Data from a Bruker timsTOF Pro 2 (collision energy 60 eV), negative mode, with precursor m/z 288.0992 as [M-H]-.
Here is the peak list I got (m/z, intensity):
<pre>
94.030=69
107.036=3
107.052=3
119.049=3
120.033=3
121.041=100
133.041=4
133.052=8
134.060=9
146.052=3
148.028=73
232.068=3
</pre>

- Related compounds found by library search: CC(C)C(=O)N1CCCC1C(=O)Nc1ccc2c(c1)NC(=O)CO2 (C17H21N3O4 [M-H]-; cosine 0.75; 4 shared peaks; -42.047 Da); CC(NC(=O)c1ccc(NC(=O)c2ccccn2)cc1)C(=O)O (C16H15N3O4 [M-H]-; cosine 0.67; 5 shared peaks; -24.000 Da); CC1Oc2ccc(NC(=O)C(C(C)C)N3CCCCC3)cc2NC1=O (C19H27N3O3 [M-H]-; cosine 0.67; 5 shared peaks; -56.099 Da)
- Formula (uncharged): C14H15N3O4
- Formula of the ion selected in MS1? C14H14N3O4-
- Write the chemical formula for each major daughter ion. 148.028 C7H4N2O2-; 134.060 C8H8NO-; 133.041 C7H5N2O-; 121.041 C6H5N2O-; 94.030 C5H4NO-
- Structure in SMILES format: CC1Oc2ccc(NC(=O)C3CCC(=O)N3)cc2NC1=O
